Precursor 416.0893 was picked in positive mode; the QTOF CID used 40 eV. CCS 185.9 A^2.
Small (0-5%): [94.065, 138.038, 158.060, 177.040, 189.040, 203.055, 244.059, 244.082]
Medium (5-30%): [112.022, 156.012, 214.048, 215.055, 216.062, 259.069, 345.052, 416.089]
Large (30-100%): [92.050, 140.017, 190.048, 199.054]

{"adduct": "[M+H]+", "neutral_mass": "415.0814", "precursor_ion": "C17H17F3N3O4S+", "formula": "C17H16F3N3O4S", "smiles": "Cc1ccc(S(=O)(=O)NC2CCN(c3cccc(OC(F)(F)F)c3)C2=O)cn1"}
